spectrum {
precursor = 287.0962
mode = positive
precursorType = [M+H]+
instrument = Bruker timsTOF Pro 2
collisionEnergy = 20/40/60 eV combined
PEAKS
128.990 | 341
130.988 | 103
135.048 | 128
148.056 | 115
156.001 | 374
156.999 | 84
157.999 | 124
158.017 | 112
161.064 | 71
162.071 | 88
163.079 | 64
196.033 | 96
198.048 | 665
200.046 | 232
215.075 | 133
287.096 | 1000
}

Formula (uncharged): C13H16ClFN2O2. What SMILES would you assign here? CC(O)C(=O)NC1CCN(c2ccc(Cl)c(F)c2)C1. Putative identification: N-[1-(4-chloro-3-fluorophenyl)pyrrolidin-3-yl]-2-hydroxypropanamide.
